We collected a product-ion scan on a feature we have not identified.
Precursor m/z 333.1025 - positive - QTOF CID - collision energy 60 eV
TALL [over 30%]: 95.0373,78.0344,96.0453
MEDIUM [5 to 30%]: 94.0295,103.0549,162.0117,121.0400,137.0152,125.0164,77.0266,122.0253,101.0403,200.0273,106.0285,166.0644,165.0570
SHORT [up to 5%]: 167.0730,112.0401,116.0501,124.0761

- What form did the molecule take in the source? [M+H]+
- what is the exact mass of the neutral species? 332.0928
- Which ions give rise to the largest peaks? 162.0117 C9H5ClN+; 137.0152 C8H6Cl+; 125.0164 C7H6Cl+; 121.0400 C6H5N2O+; 103.0549 C8H7+; 96.0453 C5H6NO+; 94.0295 C5H4NO+; 78.0344 C5H4N+
- Which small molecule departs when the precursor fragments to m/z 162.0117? C8H13NO3
- Characteristic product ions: 125.0164 = chlorobenzyl
- Formula: C17H17ClN2O3
- functional_groups: amide, benzene ring, pyridine, morpholine, aryl chloride
- SMILES: CC1COC(c2ccccc2Cl)CN1C(=O)c1cc[nH]c(=O)c1
